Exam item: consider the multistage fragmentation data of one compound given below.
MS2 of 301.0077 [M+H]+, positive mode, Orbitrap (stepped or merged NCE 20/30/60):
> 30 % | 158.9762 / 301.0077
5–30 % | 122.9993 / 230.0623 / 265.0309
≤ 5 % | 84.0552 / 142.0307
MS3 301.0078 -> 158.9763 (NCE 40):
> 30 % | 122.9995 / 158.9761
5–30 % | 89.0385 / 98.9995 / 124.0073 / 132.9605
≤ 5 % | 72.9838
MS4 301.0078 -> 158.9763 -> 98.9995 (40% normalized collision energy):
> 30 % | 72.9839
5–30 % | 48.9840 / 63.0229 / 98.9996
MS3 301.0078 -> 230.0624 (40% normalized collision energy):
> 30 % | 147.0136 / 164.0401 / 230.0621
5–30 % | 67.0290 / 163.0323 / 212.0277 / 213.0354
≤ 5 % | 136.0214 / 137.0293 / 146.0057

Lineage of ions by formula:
C11H11Cl2N4S+ -(C4H6N4S)-> C7H5Cl2+ -(C2HCl)-> C5H4Cl+
C11H11Cl2N4S+ -(Cl2H)-> C11H10N4S+
Question: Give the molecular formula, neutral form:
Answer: C11H10Cl2N4S
Question: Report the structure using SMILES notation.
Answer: Nc1cc(N)nc(SCc2ccc(Cl)c(Cl)c2)n1
